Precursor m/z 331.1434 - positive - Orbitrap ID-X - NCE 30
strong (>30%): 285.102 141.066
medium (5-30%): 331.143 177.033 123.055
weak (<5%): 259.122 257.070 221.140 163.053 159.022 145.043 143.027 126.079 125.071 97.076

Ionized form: [M+H]+
Based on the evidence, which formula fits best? C13H22N4O4S
Fragment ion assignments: 285.102 C11H17N4O3S+; 257.070 C9H13N4O3S+; 177.033 C5H9N2O3S+; 163.053 C5H11N2O2S+; 141.066 C6H9N2O2+; 123.055 C6H7N2O+
What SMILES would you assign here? CCOC(=O)N1CCCN(S(=O)(=O)c2cn(C)c(C)n2)CC1
